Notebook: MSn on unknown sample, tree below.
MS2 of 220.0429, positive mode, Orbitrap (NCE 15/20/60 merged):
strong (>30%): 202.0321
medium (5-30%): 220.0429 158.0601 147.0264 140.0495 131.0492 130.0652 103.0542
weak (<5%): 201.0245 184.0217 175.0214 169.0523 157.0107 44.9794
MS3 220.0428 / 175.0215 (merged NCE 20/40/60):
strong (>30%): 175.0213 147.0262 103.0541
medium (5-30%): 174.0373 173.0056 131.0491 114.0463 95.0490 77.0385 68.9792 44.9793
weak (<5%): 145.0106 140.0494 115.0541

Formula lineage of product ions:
C11H10NO2S+, minus CH3NO gives C10H7OS+
{"adduct": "[M+H]+", "formula": "C11H9NO2S", "name": "5-benzyl-1,3-thiazole-4-carboxylic acid", "smiles": "O=C(O)c1ncsc1Cc1ccccc1"}
